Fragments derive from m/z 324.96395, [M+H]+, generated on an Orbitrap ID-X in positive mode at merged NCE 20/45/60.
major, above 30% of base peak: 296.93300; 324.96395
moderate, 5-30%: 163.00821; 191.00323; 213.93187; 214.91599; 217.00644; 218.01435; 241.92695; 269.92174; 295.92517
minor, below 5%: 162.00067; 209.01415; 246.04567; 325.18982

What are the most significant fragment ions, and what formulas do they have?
296.93300 C10H6BrN2O2S+; 295.92517 C10H5BrN2O2S+; 246.04567 C12H10N2O2S+; 218.01435 C10H6N2O2S+; 217.00644 C10H5N2O2S+
What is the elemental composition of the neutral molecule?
C12H9BrN2O2S
What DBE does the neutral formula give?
9
Structural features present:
benzene ring; thiophene; pyrimidine; aryl bromide
Elucidated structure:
CCOc1c(Br)ccc2c1sc1nc[nH]c(=O)c12
